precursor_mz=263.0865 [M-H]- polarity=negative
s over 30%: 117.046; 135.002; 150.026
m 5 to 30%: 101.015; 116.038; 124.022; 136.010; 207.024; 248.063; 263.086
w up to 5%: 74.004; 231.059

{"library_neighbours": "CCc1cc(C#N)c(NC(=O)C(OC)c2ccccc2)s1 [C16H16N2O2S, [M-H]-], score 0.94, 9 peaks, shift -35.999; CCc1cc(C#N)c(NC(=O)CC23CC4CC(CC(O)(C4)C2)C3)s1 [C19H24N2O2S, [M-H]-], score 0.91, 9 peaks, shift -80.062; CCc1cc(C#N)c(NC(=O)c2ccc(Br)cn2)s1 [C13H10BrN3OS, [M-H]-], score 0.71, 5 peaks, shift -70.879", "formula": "C13H16N2O2S", "name": "N-(3-cyano-5-ethylthiophen-2-yl)-2-cyclopropyl-2-methoxyacetamide", "smiles": "CCc1cc(C#N)c(NC(=O)C(OC)C2CC2)s1", "instrument": "Bruker timsTOF Pro 2", "collision_energy": "40 eV", "ccs": "164.9"}
